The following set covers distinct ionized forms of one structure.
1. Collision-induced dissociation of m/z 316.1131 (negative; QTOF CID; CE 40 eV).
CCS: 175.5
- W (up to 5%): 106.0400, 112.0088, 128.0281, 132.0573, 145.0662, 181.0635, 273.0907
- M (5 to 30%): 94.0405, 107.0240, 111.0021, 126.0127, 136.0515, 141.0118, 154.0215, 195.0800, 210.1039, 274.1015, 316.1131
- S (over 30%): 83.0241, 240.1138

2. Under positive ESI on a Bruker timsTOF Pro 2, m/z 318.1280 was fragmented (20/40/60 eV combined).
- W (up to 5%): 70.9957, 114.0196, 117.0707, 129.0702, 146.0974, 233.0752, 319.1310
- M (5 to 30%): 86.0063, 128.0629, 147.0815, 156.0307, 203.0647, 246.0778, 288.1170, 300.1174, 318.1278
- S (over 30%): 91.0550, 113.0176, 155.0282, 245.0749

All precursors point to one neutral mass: 317.1204 from 316.1131 as [M-H]-; 317.1207 from 318.1280 as [M+H]+.
FORMULA: C16H19N3O2S
FRAGMENTS: from the [M+H]+ precursor, 245.0749 C13H13N2OS+; 155.0282 C6H7N2OS+; 147.0815 C10H11O+; 113.0176 C4H5N2S+; 91.0550 C7H7+
SMILES: CC(=O)Nc1nc(CNC2CCOC2c2ccccc2)cs1
